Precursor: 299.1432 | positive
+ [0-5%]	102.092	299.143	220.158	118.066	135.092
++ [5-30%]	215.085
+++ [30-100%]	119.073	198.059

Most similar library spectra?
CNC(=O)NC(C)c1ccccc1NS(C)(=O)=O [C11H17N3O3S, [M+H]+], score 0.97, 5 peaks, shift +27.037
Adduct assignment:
[M+H]+
Theoretical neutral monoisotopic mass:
298.1351
Elemental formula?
C14H22N2O3S
What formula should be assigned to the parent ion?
C14H23N2O3S+
Which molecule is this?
N-[1-(2-methanesulfonamidophenyl)ethyl]-3-methylbutanamide
Annotated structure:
CC(C)CC(=O)NC(C)c1ccccc1NS(C)(=O)=O
Which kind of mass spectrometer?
Bruker timsTOF Pro 2
Which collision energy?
20 eV
Collision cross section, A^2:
167.7
